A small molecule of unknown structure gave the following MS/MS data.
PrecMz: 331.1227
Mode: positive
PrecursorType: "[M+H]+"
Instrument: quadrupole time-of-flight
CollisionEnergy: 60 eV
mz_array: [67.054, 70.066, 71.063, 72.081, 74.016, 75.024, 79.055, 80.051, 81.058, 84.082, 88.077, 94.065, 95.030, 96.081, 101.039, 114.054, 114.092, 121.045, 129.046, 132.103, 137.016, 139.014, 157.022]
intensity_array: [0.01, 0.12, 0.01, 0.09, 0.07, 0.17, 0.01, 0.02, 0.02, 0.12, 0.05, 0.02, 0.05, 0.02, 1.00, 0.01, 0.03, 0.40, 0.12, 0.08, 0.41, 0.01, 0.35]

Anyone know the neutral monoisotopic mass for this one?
330.1146
Can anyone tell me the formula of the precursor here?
C15H21ClFN2O3+
Fragment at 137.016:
C8H6Cl+
Which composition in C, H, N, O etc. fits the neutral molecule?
C15H20ClFN2O3
Which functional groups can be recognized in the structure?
alcohol; urea; benzene ring; morpholine; aryl fluoride; aryl chloride
SMILES:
C(=O)(NC(C)c1c(F)cccc1Cl)N1CC(C)OC(CO)C1
